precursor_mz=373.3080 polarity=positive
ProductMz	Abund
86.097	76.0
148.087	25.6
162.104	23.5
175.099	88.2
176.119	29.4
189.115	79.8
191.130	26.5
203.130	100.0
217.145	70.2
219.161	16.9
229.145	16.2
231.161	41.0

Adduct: [M+H]+
Molecular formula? C21H36N6
Main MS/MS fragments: 217.145 C12H17N4+; 203.130 C11H15N4+; 189.115 C10H13N4+; 175.099 C9H11N4+; 86.097 C5H12N+
Which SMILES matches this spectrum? n1c(N2CCCN(CC)CC2)cc(C2CC2)nc1N1CCCN(CC)CC1
MS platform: Bruker timsTOF Pro 2
Collision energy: 60 eV
Collision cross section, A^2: 197.9
